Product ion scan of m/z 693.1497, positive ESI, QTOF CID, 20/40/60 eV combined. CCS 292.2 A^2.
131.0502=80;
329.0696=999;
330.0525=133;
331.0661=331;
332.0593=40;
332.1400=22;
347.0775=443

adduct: [2M+H]+
formula: C17H15ClN2O4
fragments: 330.0525 C17H13ClNO4+, 329.0696 C17H14ClN2O3+, 131.0502 C9H7O+
smiles: NC(=O)c1cc(NC(=O)CCc2ccc(C(=O)O)cc2)ccc1Cl
